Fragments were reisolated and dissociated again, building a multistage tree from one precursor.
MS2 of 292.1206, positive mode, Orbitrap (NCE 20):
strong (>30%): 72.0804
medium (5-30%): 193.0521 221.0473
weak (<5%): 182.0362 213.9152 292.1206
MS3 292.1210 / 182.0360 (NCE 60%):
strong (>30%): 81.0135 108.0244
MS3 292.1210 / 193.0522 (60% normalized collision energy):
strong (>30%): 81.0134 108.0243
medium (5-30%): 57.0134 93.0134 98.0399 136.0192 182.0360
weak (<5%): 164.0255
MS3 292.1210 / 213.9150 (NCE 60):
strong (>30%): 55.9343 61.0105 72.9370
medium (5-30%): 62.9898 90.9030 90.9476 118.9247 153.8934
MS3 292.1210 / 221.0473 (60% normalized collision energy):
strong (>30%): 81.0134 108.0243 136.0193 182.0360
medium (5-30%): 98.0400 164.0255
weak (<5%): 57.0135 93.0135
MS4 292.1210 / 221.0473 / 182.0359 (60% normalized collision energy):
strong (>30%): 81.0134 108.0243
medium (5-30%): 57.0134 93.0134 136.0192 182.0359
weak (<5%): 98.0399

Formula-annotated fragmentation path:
C13H15FN5O2+, minus C5H9NO gives C8H6FN4O+
C13H15FN5O2+, minus C4H9N gives C9H6FN4O2+, minus C2HN gives C7H5FN3O2+
1. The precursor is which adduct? [M+H]+
2. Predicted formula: C13H14FN5O2
3. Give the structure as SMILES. O=C(NCC(=O)N1CCCC1)c1cc(F)cc2n[nH]nc12
